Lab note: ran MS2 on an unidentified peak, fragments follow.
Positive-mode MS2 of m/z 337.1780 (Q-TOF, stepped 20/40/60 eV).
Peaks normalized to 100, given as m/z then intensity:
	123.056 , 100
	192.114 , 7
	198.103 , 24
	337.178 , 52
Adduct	[M+H]+
Formula	C18H20N6O
Smiles	Cc1cc(C(=O)N2CCCC2c2nc(-c3ccccc3)n[nH]2)nn1C
